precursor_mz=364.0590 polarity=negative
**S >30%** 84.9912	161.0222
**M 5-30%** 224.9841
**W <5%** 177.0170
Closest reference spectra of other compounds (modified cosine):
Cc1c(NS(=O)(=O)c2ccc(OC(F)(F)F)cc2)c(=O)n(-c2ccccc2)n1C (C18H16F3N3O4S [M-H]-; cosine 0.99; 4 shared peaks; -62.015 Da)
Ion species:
[M-H]-
Formula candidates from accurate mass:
C21H10F3NO2 (-0.2 ppm), C13H14F3N3O4S (+1.5 ppm), C15H15ClF3NO4 (+5.8 ppm); 134 CHNOPSFCl formulas within 10 ppm
Which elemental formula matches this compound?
C13H14F3N3O4S
Which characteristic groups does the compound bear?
methoxy; sulfonamide; benzene ring; pyrazole; trifluoromethyl
Assigned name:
N-[1-(2-methoxyethyl)-1H-pyrazol-4-yl]-4-(trifluoromethoxy)benzene-1-sulfonamide
Top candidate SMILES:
COCCn1cc(NS(=O)(=O)c2ccc(OC(F)(F)F)cc2)cn1
MS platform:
Bruker timsTOF Pro 2
Which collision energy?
60 eV
Collision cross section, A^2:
177.7
